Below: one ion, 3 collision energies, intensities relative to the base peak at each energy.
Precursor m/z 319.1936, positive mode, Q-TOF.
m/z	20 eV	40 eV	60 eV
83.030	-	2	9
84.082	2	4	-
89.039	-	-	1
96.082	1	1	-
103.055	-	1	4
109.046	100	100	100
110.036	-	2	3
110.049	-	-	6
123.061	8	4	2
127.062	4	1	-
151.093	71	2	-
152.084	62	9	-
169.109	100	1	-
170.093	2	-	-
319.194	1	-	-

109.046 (C7H6F+) becomes the base peak at high energy, while 169.109 (C7H13N4O+) holds that role at low energy.
Ionization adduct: [M+H]+. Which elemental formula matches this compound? C17H23FN4O. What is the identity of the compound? N-[1-(2-fluorophenyl)-2-methylpropyl]-5-methyl-1-(propan-2-yl)-1H-1,2,3-triazole-4-carboxamide. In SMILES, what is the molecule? Cc1c(C(=O)NC(c2ccccc2F)C(C)C)nnn1C(C)C.
